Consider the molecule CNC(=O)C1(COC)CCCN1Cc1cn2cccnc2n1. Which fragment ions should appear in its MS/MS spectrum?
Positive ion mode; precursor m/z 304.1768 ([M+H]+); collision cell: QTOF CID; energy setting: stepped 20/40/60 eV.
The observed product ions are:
79.030:3 98.061:7[C5H8NO+] 106.041:21 113.084:4 114.092:5[C6H12NO+] 132.057:76[C7H6N3+] 134.073:2[C7H8N3+] 172.088:3[C10H10N3+] 213.115:19[C12H13N4+] 215.130:2[C12H15N4+] 241.109:3[C13H13N4O+] 245.141:100[C13H17N4O+] 272.151:11[C14H18N5O+] 304.177:28[C15H22N5O2+]
Ion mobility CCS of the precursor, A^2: 170.4
